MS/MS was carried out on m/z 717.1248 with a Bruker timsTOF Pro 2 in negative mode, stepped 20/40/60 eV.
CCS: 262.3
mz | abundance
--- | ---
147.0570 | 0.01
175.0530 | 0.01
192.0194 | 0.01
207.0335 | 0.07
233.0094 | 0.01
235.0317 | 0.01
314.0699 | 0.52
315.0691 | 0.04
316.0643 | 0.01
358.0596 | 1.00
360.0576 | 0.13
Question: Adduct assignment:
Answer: [2M-H]-
Question: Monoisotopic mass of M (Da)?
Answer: 359.0673
Question: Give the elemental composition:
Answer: C17H14ClN3O4
Question: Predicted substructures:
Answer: carboxylic acid, amide, lactam, benzene ring, pyridine, aryl chloride
Question: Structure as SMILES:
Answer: O=C(NC1CCN(c2cccc(Cl)c2)C1=O)c1ccc(C(=O)O)nc1
Question: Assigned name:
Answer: 5-{[1-(3-chlorophenyl)-2-oxopyrrolidin-3-yl]carbamoyl}pyridine-2-carboxylic acid
